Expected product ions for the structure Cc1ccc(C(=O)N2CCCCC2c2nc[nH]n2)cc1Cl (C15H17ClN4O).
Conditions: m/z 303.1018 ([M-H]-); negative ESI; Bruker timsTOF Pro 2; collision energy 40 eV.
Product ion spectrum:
mz: 81.032, int: 2; mz: 118.040, int: 19; mz: 120.056, int: 4; mz: 122.071, int: 5; mz: 133.066, int: 3; mz: 134.072, int: 100; mz: 168.022, int: 35; mz: 177.078, int: 7
Collision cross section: 174.3
